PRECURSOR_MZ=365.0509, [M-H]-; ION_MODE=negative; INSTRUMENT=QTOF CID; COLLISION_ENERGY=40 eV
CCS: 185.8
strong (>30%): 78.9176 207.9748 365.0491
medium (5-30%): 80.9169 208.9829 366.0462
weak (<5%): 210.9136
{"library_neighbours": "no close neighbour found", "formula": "C16H19BrN2O3", "precursor_ion": "C16H18BrN2O3-", "fragments": "207.9748 C9H7BrN-; 78.9176 Br-", "groups": "amide, alcohol, benzene ring, indole, aryl bromide", "smiles": "c1cc(Br)cc2[nH]cc(CC(=O)NC3(CO)CCOCC3)c12"}
